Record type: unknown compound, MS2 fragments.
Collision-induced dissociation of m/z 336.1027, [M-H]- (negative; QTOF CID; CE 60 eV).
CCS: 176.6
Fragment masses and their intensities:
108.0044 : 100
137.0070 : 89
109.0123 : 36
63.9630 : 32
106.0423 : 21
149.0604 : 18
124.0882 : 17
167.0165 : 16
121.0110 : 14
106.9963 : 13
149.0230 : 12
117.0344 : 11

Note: [M-H]- assumed; M = 336.1027 + 1.0073 = 337.1100 Da.
Mass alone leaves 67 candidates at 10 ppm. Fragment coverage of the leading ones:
C15H19N3O4S +1.0 ppm, 100%
C12H20FN3O5S -2.4 ppm, 100%
C10H20ClN7O2S +3.6 ppm, 100%
C13H24NO5PS -3.9 ppm, 100%
Fragment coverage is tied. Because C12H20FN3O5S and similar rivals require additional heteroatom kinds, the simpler C15H19N3O4S is chosen (+1.0 ppm; RDBE 8).
Given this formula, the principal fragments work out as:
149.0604 C9H9O2-, loss of C6H9N3O2S
137.0070 C7H5OS-, loss of C8H13N3O3
109.0123 C6H5S-, loss of C9H13N3O4
106.0423 C5H4N3-, loss of C10H14O4S
63.9630 O2S-, loss of C15H18N3O2
In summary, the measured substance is COC(=O)c1cccc(S(=O)(=O)Nc2c(C)c(C)nn2C)c1C, of composition C15H19N3O4S.
